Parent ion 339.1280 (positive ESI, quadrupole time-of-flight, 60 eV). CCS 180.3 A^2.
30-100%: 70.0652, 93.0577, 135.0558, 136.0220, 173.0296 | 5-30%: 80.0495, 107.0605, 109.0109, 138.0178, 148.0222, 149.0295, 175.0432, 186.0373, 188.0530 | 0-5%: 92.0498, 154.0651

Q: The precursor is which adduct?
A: [M+H]+
Q: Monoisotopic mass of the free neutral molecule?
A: 338.1201
Q: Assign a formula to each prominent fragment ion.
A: 173.0296 C10H7NS+; 136.0220 C7H6NS+; 135.0558 C7H7N2O+; 93.0577 C6H7N+; 70.0652 C4H8N+
Q: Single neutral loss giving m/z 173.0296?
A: C8H12N3O
Q: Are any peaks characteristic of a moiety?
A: 70.0652 = pyrrolinium (proline/pyrrolidine immonium)
Q: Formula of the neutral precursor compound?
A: C18H18N4OS
Q: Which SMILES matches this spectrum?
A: O=C(NCc1ccncc1)N1CCCC1c1nc2ccccc2s1
